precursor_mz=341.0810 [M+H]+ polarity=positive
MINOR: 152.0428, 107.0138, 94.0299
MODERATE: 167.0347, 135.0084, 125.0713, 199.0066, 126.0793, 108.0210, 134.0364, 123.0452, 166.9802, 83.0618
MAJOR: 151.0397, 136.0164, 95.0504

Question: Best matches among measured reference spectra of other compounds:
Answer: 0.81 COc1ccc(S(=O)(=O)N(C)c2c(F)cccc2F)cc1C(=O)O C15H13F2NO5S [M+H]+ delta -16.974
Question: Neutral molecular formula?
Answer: C14H16N2O6S
Question: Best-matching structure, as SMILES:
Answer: c1(C(=O)O)cc(S(=O)(=O)Nc2c(CC)noc2C)ccc1OC
Question: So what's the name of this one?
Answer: 5-[(3-ethyl-5-methyl-1,2-oxazol-4-yl)sulfamoyl]-2-methoxybenzoic acid
Question: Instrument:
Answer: Bruker timsTOF Pro 2
Question: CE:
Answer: 40 eV
Question: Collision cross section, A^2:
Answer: 173.4
